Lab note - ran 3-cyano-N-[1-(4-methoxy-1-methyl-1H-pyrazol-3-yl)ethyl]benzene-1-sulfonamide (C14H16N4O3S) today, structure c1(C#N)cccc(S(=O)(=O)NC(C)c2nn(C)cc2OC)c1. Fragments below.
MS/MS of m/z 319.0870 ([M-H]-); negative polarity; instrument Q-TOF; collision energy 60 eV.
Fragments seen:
big peaks (30-100%): 102.035 [C7H4N-]
mid-size peaks (5-30%): 89.028 [C6H3N-], 116.050, 117.045, 118.030, 120.999, 141.046, 165.996 [C7H4NO2S-]
small peaks (0-5%): 96.034 [C4H4N2O-], 115.030, 143.025
